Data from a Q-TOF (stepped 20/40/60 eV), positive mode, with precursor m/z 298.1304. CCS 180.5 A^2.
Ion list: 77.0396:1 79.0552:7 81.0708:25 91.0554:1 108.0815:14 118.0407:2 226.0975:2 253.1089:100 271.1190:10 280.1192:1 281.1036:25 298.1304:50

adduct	[M+H]+
formula	C15H15N5O2
smiles	N#CC1(c2nc(-c3ccc(C(N)=O)nc3)no2)CCCCC1
